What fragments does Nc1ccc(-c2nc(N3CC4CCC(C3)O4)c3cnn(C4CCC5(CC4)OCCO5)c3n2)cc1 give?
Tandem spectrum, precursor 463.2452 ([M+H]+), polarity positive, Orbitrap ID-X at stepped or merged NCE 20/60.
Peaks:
55.018,2(C3H3O+) 79.054,6(C6H7+) 97.064,41(C6H9O+) 141.090,4(C8H13O2+) 305.151,3(C17H17N6+) 323.161,100(C17H19N6O+) 463.245,85(C25H31N6O3+)
